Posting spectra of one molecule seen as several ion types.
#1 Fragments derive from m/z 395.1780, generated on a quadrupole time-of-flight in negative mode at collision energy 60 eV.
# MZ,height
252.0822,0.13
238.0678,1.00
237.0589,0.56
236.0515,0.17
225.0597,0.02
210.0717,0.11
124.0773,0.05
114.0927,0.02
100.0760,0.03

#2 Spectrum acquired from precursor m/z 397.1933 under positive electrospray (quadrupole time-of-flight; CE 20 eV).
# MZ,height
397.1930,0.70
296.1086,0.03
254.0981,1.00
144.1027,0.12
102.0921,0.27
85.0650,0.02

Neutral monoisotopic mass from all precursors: 396.1853 from 395.1780 as [M-H]-, 396.1860 from 397.1933 as [M+H]+.
Formula	C23H25FN2O3
Fragments	from the [M+H]+ precursor, 296.1086 C18H15FNO2+, 254.0981 C16H13FNO+, 144.1027 C7H14NO2+, 102.0921 C5H12NO+
Smiles	COc1ccc(-c2[nH]c3ccc(F)cc3c2CCC(=O)NCC2CCCO2)cc1
Name	3-[5-fluoro-2-(4-methoxyphenyl)-1H-indol-3-yl]-N-[(oxolan-2-yl)methyl]propanamide
